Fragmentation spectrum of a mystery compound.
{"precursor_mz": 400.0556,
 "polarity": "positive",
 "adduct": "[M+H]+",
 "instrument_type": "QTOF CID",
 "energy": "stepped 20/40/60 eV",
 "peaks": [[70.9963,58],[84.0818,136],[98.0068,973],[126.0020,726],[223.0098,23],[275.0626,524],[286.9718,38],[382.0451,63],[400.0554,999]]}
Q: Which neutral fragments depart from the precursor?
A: H2O (water) to 382.0451
Q: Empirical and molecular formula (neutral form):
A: C16H18ClN3O3S2
Q: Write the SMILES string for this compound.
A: O=C(Cc1cscn1)Nc1ccc(Cl)c(S(=O)(=O)N2CCCCC2)c1
Q: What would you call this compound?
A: N-[4-chloro-3-(piperidine-1-sulfonyl)phenyl]-2-(1,3-thiazol-4-yl)acetamide
